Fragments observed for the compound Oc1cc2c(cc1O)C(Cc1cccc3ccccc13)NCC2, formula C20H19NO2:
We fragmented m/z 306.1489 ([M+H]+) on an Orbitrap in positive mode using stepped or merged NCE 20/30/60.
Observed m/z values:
93.057 : 100.0, 115.054 : 15.2, 123.044 : 28.2, 141.070 : 42.3
143.049 : 15.4, 153.070 : 5.3, 161.060 : 13.4, 164.071 : 86.9
165.070 : 6.5, 278.025 : 6.2, 289.123 : 5.5, 306.149 : 20.9
